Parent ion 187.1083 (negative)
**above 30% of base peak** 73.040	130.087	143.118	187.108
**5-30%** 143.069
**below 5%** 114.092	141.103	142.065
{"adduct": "[M-H]-", "formula": "C8H16N2O3", "neutral_losses": "CO2 (carbon dioxide) to 143.118", "class": "Organic acids and derivatives / Carboxylic acids and derivatives", "smiles": "C(C)(C)CC(NC(=O)CN)C(=O)O", "name": "Glycyl-L-leucine", "instrument": "Orbitrap ID-X", "collision_energy": "NCE 30%"}
